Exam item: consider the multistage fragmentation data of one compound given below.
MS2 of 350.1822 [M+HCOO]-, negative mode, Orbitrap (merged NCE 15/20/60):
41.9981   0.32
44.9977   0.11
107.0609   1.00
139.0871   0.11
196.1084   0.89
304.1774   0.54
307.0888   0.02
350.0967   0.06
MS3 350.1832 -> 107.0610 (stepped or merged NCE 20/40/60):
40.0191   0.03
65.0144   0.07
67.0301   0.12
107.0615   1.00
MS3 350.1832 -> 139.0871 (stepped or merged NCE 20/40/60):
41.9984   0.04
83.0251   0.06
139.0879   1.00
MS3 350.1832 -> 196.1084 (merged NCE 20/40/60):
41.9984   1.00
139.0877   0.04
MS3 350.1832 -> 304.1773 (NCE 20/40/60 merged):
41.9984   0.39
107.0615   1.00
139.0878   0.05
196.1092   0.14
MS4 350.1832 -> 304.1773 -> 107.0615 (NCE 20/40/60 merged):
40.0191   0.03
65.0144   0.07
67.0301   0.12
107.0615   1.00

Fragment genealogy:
C16H24N5O4- -(C10H17N3O4)-> C6H7N2-
C16H24N5O4- -(C9H13N3O3)-> C7H11N2O-
C16H24N5O4- -(C7H10N2O2)-> C9H14N3O2-
C16H24N5O4- -(CH2O2)-> C15H22N5O2- -(C9H15N3O2)-> C6H7N2-
Formula: C15H23N5O2
2D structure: c1c(NC(=O)NC2CCN(CC(=O)NC)CC2)ccnc1C
